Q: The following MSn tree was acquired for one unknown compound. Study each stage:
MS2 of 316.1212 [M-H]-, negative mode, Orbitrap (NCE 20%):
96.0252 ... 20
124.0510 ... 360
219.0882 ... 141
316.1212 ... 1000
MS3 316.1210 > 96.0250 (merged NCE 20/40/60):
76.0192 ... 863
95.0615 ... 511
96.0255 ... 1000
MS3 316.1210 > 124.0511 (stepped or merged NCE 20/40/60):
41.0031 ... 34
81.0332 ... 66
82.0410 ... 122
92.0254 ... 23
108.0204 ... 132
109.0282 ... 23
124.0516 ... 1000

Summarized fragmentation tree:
C15H15FN5O2- -(C10H12N4O2)-> C5H3FN-
C15H15FN5O2- -(C10H9FN2O)-> C5H6N3O-
Q: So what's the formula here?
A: C15H16FN5O2
Q: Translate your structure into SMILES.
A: CC(=O)Nc1cnn(C2CCN(C(=O)c3ccncc3F)C2)c1
Q: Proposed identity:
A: N-{1-[1-(3-fluoropyridine-4-carbonyl)pyrrolidin-3-yl]-1H-pyrazol-4-yl}acetamide
